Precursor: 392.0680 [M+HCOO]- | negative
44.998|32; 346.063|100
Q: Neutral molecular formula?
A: C16H15Cl2N5
Q: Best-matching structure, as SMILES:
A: Clc1cccc(Cl)c1CNc1ccc(CNc2ncn[nH]2)cc1
Q: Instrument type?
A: Orbitrap ID-X
Q: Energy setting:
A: NCE 15
